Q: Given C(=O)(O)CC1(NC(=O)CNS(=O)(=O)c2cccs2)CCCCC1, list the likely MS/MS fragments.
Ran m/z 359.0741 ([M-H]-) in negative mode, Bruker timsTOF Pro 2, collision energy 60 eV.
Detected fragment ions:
+ (≤ 5 %): 96.9986 218.9895. ++ (5–30 %): 77.9651 146.9580 161.9689. +++ (> 30 %): 82.9955.
